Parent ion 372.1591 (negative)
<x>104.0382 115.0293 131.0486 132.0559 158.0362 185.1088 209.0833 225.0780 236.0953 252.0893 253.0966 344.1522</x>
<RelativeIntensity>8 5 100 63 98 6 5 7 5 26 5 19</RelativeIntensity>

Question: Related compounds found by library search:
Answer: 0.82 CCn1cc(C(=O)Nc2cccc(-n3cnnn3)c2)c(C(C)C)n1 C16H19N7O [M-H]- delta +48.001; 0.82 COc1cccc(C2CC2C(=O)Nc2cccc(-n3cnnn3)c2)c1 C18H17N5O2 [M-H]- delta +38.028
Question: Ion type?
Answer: [M-H]-
Question: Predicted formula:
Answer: C20H19N7O
Question: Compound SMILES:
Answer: Cc1nn(Cc2ccccc2)c(C)c1C(=O)Nc1cccc(-n2cnnn2)c1
Question: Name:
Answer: 1-benzyl-3,5-dimethyl-N-[3-(1H-1,2,3,4-tetrazol-1-yl)phenyl]-1H-pyrazole-4-carboxamide
Question: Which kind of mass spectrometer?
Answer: Bruker timsTOF Pro 2
Question: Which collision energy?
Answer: 40 eV
Question: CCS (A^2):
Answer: 199.4
